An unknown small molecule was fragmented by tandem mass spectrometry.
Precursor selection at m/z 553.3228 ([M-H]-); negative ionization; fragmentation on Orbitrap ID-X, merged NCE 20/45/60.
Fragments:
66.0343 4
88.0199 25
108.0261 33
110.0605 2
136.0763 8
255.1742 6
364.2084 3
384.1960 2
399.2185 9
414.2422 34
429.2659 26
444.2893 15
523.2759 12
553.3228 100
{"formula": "C33H44F2N2O3", "smiles": "CC1(C)CCC2(NC(=O)C(C)(F)F)CCC3(C)C(C(=O)C=C4C5(C)C=C(C#N)C(=O)C(C)(C)C5CCC43C)C2C1", "name": "Omaveloxolone"}
